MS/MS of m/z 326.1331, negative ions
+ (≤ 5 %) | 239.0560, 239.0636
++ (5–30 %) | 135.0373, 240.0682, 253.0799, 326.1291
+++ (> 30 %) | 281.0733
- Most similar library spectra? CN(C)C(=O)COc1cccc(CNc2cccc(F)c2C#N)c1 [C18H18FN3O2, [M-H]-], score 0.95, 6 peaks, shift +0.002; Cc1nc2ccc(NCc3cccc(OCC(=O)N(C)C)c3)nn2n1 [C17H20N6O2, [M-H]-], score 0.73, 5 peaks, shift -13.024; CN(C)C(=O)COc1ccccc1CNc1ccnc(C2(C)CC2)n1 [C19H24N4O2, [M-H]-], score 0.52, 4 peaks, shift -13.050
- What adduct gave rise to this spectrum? [M-H]-
- what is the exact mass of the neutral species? 327.1383
- Possible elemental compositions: C13H21F4N3S (+3.5 ppm), C15H22FN3O2S (-4.0 ppm), C18H18FN3O2 (+6.3 ppm), C10H22FN5O4S (+8.3 ppm), C13H19ClFN7 (+8.9 ppm); 41 CHNOPSFCl formulas within 10 ppm
- Molecular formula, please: C18H18FN3O2
- What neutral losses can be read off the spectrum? C2H7N (dimethylamine or ethylamine) to 281.0733
- Enter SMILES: CN(C)C(=O)COc1cccc(CNc2ccc(F)cc2C#N)c1
- What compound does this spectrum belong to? 2-(3-{[(2-cyano-4-fluorophenyl)amino]methyl}phenoxy)-N,N-dimethylacetamide
- Instrument: Bruker timsTOF Pro 2
- Collision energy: 20 eV
- Collision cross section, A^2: 177.2
